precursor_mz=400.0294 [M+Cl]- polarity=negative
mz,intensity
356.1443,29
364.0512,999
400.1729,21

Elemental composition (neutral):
C16H16ClN3O3S
Elemental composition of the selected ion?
C16H16Cl2N3O3S-
Product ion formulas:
364.0512 C16H15ClN3O3S-
Elucidated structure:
CC1Cc2ccccc2N1NC(=O)c1ccc(Cl)c(S(N)(=O)=O)c1
Annotated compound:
Indapamide
Instrument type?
Orbitrap ID-X
Energy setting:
NCE 20%
